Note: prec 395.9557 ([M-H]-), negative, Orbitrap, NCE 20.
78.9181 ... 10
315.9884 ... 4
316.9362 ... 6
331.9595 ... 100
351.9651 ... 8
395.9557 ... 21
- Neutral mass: 396.9629
- What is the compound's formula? C15H10BrClFN3O2
- Main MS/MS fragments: 351.9651 C14H9BrClFN3-; 331.9595 C14H8BrClN3-; 315.9884 C14H8BrFN3-
- Structure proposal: Cn1cnc2c(F)c(Nc3ccc(Br)cc3Cl)c(C(=O)O)cc21
